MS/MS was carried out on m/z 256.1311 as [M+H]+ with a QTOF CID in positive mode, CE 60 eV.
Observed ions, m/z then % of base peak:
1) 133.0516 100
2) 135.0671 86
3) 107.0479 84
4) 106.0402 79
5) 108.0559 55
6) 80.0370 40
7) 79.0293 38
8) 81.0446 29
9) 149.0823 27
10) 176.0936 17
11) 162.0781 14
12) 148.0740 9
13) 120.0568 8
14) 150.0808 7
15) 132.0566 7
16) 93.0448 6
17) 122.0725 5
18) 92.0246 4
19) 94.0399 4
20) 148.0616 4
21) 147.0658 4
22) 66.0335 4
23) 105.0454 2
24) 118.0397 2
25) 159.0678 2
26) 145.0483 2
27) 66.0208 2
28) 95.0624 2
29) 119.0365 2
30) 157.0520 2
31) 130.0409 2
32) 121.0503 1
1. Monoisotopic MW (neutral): 255.1232
2. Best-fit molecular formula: C12H13N7
3. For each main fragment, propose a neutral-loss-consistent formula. 135.0671 C6H7N4+; 133.0516 C6H5N4+; 108.0559 C5H6N3+; 107.0479 C5H5N3+; 106.0402 C5H4N3+; 81.0446 C4H5N2+; 80.0370 C4H4N2+; 79.0293 C4H3N2+
4. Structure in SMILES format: CN(Cc1ncccn1)c1ncnc2c1ncn2C
5. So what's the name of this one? N,9-dimethyl-N-[(pyrimidin-2-yl)methyl]-9H-purin-6-amine
